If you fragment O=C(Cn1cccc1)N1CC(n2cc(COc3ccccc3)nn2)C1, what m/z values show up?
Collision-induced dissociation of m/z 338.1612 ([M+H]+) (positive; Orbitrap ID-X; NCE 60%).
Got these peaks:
>30%	80.049 [C5H6N+]
5-30%	53.038, 79.054 [C6H7+], 91.054 [C7H7+], 92.049 [C6H6N+], 94.065, 106.065, 117.057, 118.065, 130.065, 133.076 [C8H9N2+], 145.076 [C9H9N2+]
<5%	56.049 [C3H6N+], 68.049 [C4H6N+], 96.044 [C5H6NO+], 115.054
